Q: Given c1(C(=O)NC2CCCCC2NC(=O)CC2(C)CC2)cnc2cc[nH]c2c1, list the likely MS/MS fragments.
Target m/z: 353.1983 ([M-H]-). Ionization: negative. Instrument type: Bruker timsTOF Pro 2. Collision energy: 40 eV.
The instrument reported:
mass/charge	RelativeIntensity
353.1988	0.15
283.1175	0.05
257.1411	0.81
240.1150	0.58
160.0513	0.09
142.0415	0.16
117.0461	1.00
116.0377	0.02
Ion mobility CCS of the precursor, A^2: 191.9
